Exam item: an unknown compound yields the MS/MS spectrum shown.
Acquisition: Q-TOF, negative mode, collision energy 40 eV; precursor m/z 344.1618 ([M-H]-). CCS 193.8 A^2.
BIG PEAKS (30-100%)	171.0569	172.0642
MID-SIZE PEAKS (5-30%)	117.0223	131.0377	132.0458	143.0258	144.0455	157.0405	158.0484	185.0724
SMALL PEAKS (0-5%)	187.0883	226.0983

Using [M-H]-, the arithmetic 344.1618 + 1.0073 gives 345.1691 Da for M.
48 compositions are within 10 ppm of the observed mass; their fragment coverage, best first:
C18H23N3O4 +0.6 ppm, 100%
C17H26F2NO2P +6.2 ppm, 100%
C16H20FN7O -6.5 ppm, 100%
C16H28NO5P -4.2 ppm, 95%
Equal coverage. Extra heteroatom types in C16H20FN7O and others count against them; C18H23N3O4 stands (+0.6 ppm, RDBE 9).
Peak-by-peak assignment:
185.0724 C11H9N2O-, loss of C7H13NO3
172.0642 C10H8N2O-, loss of C8H14NO3
171.0569 C10H7N2O-, loss of C8H15NO3
143.0258 C8H3N2O-, loss of C10H19NO3
132.0458 C8H6NO-, loss of C10H16N2O3
131.0377 C8H5NO-, loss of C10H17N2O3
117.0223 C7H3NO-, loss of C11H19N2O3
Structural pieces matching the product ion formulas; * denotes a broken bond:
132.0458 *c1ccc(OC)c(C#N)c1
131.0377 *c1ccc(OC)c(C#N)c1
117.0223 *Oc1ccc(*)cc1C#N
The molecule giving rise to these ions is C(c1ccc(OC)c(C#N)c1)N1CCN(C2(C(=O)O)CCOC2)CC1 (C18H23N3O4).
